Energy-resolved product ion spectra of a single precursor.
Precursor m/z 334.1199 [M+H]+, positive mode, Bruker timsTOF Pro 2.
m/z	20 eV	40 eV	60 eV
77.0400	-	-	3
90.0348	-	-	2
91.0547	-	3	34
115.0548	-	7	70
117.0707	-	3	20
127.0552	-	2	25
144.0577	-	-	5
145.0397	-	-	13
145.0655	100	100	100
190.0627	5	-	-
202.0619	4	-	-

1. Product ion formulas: 145.0655 C10H9O+; 145.0397 C8H5N2O+; 127.0552 C10H7+; 117.0707 C9H9+; 115.0548 C9H7+; 91.0547 C7H7+
2. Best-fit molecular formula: C19H15N3O3
3. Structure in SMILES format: Cc1c(CNC(=O)c2nc3ccccc3c(=O)[nH]2)oc2ccccc12
